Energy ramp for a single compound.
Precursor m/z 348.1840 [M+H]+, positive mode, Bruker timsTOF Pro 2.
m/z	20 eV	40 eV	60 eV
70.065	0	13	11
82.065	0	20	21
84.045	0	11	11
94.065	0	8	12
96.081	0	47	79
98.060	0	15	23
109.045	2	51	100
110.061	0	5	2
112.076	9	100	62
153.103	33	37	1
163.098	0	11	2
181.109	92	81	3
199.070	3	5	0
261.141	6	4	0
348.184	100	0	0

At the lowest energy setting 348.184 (C17H23FN5O2+) is the base peak; at the highest, 109.045 (C7H6F+) is.
{"formula": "C17H22FN5O2", "smiles": "CN(Cc1ccccc1F)C(=O)CN1CCC(O)(Cn2ccnn2)C1"}
